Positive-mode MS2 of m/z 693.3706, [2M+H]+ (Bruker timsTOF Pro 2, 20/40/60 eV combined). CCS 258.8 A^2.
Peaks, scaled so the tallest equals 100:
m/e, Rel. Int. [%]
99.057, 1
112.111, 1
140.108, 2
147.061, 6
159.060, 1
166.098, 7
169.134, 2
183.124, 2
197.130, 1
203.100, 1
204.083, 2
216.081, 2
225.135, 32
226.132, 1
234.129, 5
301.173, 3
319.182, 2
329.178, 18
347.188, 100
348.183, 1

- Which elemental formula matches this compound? C18H23FN4O2
- Structural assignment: n1(CCC(C)C)cc(C(=O)N2CC(O)CC2c2cccc(F)c2)nn1
